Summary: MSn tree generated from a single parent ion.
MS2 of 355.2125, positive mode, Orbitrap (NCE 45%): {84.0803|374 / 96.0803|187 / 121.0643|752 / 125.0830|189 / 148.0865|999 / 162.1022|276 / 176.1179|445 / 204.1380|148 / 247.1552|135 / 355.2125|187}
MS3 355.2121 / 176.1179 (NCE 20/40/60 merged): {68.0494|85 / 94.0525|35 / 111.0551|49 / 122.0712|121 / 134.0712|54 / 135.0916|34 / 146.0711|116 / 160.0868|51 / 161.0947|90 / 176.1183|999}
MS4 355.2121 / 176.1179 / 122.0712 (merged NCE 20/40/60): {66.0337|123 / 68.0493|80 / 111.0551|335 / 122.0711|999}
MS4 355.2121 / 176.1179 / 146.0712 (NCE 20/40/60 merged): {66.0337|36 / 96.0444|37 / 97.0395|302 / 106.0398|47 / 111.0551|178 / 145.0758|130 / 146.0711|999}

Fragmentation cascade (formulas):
C20H27N4O2+, minus C10H13NO2 gives C10H14N3+, minus C4H6 gives C6H8N3+
C20H27N4O2+, minus C10H13NO2 gives C10H14N3+, minus C2H6 gives C8H8N3+
{"adduct": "[M+H]+", "formula": "C20H26N4O2", "smiles": "Cc1cnc(N(C)C2CCCN(C(=O)COc3ccccc3C)C2)nc1"}
